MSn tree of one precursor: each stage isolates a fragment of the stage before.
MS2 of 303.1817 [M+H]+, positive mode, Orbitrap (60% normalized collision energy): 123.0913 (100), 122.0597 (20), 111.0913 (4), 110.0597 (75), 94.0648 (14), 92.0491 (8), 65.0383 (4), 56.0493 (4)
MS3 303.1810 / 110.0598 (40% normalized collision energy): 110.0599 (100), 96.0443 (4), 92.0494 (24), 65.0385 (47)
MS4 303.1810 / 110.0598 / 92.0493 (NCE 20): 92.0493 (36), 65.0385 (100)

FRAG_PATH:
C16H23N4O2+, minus C10H15N3O gives C6H8NO+, minus H2O gives C6H6N+
Question: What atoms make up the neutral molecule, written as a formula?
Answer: C16H22N4O2
Question: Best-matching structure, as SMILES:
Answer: COc1ncccc1CNC(=O)CCc1c(C)nn(C)c1C
Question: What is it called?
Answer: N-[(2-METHOXYPYRIDIN-3-YL)METHYL]-3-(1,3,5-TRIMETHYL-1H-PYRAZOL-4-YL)PROPANAMIDE
